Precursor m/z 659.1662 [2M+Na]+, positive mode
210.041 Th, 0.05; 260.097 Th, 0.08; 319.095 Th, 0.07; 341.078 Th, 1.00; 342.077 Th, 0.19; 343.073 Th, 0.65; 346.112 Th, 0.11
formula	C15H15ClN4O2
precursor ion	C30H30Cl2N8NaO4+
instrument	Bruker timsTOF Pro 2
collision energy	stepped 20/40/60 eV
ccs	233.6
